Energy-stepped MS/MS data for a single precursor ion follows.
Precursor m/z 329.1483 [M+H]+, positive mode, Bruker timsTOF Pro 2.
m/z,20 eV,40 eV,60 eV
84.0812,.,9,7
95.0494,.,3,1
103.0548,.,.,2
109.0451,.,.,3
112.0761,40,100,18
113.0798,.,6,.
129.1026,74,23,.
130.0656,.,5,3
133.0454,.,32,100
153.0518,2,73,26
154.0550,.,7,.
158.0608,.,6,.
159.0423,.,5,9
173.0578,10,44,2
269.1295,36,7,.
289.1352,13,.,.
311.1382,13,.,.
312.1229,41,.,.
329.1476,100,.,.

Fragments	312.1229 C16H17F3NO2+, 311.1382 C16H18F3N2O+, 289.1352 C16H18FN2O2+, 269.1295 C16H17N2O2+, 173.0578 C9H8F3+, 129.1026 C6H13N2O+, 112.0761 C6H10NO+
Formula	C16H19F3N2O2
Smiles	CC1NC(=O)CCC1NC(=O)CCc1ccccc1C(F)(F)F
